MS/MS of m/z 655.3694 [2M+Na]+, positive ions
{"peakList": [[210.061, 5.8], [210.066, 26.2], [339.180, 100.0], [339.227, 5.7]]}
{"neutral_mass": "316.1899", "formula": "C17H24N4O2", "fragments": "339.180 C17H24N4NaO2+; 210.066 C12H8N3O+", "smiles": "Cc1ccc2nc(CNC(=O)N3CC(C)OC(C)(C)C3)cn2c1", "instrument": "Bruker timsTOF Pro 2", "collision_energy": "60 eV", "ccs": "259.4"}
